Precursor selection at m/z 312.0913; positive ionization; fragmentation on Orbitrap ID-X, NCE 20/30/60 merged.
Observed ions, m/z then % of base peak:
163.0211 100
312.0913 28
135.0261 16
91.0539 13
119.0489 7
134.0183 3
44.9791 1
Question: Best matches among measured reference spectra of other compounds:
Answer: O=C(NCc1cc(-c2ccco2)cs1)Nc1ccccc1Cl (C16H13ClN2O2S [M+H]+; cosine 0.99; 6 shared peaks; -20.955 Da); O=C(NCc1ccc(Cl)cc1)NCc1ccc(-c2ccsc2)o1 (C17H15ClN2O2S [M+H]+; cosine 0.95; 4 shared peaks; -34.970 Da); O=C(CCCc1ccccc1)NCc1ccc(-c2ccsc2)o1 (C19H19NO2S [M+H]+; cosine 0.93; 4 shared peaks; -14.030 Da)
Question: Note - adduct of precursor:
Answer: [M+H]+
Question: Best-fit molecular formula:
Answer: C15H13N5OS
Question: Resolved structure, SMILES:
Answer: Cc1cc(NCc2cc(-c3ccco3)cs2)n2ncnc2n1
